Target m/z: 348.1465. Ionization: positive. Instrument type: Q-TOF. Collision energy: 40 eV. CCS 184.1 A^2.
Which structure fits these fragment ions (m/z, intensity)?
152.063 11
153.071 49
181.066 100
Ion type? [M+H]+
How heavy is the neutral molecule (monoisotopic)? 347.1382
Propose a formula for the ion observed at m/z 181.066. C13H9O+
Which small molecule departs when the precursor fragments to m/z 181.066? C6H9N5O
State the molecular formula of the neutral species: C19H17N5O2
What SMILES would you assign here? NC(=O)c1cn(C2CN(C(=O)c3ccccc3-c3ccccc3)C2)nn1
